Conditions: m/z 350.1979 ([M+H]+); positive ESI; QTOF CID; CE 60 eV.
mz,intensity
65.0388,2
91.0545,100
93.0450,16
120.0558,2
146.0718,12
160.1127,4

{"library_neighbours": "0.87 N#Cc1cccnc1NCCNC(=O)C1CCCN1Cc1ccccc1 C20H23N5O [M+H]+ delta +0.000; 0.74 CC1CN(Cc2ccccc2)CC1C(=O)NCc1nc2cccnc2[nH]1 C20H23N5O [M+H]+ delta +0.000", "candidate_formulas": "C20H23N5O (+1.0 ppm), C15H23F4N5 (+4.8 ppm), C9H25F2N7O5 (+6.0 ppm), C17H33ClNO2P (-8.9 ppm), C10H26F3N7OS (+9.9 ppm); 31 CHNOPSFCl formulas within 10 ppm", "formula": "C20H23N5O", "fragments": "160.1127 C11H14N+, 146.0718 C8H8N3+, 93.0450 C5H5N2+, 91.0545 C7H7+", "diagnostic_ions": "91.0545 = benzyl/tropylium", "rdbe": "12", "smiles": "CC(NC(=O)C1CCCN1Cc1ccccc1)c1nnc2ccccn12"}
